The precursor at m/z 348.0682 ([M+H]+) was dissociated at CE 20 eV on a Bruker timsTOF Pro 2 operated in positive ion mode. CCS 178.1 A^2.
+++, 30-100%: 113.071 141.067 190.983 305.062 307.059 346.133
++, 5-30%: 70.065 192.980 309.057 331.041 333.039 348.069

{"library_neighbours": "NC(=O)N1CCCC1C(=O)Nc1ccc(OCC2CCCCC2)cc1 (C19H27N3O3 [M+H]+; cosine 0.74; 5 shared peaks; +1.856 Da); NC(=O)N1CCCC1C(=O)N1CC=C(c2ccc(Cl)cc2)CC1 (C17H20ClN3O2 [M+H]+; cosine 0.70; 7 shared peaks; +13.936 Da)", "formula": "C14H16Cl2FN3O2", "neutral_losses": "CHNO (isocyanic acid) to 305.062", "diagnostic_ions": "70.065 = pyrrolinium (proline/pyrrolidine immonium)", "smiles": "CC(NC(=O)C1CCCN1C(N)=O)c1cc(Cl)cc(Cl)c1F"}
